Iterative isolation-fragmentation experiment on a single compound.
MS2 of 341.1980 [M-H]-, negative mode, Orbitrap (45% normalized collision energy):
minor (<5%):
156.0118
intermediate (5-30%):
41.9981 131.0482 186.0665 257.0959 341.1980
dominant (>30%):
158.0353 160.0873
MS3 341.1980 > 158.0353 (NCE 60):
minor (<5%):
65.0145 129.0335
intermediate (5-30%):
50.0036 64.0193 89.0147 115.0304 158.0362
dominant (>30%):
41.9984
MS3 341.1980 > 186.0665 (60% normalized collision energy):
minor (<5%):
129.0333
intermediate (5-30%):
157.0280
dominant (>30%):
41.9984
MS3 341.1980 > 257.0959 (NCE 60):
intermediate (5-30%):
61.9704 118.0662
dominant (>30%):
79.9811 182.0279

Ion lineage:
C19H25N4O2- -(C11H21NO)-> C8H4N3O-
C19H25N4O2- -(C9H17NO)-> C10H8N3O-
Molecular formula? C19H26N4O2. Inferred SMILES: CCn1ncc2ccc(NC(=O)N3CCCC3C3CCOCC3)cc21.
